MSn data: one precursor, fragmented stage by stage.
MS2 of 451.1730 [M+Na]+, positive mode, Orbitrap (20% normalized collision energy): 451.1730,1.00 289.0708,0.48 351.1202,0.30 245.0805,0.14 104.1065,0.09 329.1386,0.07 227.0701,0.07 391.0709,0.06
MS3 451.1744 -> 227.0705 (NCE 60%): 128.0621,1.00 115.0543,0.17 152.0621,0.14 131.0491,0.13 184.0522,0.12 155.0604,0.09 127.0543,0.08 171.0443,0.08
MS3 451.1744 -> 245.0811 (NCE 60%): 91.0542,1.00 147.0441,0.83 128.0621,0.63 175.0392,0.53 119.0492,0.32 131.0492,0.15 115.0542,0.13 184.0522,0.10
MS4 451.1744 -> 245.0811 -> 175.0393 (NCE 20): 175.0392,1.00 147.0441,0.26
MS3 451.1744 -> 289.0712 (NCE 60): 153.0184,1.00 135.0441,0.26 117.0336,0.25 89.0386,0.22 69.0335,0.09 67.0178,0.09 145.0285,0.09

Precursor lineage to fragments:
C24H28NaO7+ -(C10H17NaO4)-> C14H11O3+
C24H28NaO7+ -(C10H15NaO3)-> C14H13O4+ -(C4H6O)-> C10H7O3+
C24H28NaO7+ -(C9H15NaO)-> C15H13O6+
Provide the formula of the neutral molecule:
C24H28O7
Molecule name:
[8,8-dimethyl-10-(3-methylbut-2-enoyloxy)-2-oxo-9,10-dihydropyrano[2,3-f]chromen-9-yl] 3-methylbutanoate
Structural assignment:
c12ccc3c(c1oc(=O)cc2)C(OC(=O)C=C(C)C)C(OC(=O)CC(C)C)C(C)(C)O3
Anyone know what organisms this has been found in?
Glehnia littoralis
